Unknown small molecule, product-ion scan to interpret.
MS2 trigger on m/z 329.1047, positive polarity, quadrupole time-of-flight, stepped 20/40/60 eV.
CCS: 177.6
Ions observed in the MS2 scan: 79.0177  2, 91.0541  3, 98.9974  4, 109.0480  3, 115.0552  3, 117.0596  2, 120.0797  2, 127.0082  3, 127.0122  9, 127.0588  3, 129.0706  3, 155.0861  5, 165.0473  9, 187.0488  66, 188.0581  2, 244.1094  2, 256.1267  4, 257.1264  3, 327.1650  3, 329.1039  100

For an [M+Na]+ ion, the uncharged species has mass 329.1047 - 22.9892 = 306.1155 Da.
Q: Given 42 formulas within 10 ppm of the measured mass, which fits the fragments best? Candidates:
C14H18N4O2S +1.4 ppm, 97%
C12H23N2O3PS -4.0 ppm, 97%
C9H19ClN8S +4.2 ppm, 94%
Equal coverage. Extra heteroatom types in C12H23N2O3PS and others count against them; C14H18N4O2S stands (+1.4 ppm, RDBE 8).
Annotated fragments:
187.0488 C8H8N2NaO2+, loss of C6H10N2S
165.0473 C8H9N2S+, loss of C6H9N2NaO2
Fragments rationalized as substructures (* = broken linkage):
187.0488 *C(=O)Cc1c(C)nc(C)[nH]c1=O
The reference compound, Cc1nc(C)c(CC(=O)Nc2nc(C(C)C)cs2)c(=O)[nH]1, has the formula C14H18N4O2S.
